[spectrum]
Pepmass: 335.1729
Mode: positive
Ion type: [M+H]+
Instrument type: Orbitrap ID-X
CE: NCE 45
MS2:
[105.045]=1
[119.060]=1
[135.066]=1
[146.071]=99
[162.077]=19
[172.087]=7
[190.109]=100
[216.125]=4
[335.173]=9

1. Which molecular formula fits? C17H18N8
2. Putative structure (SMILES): CCn1cnc2c(N3CCN(c4ncccc4C#N)CC3)ncnc21
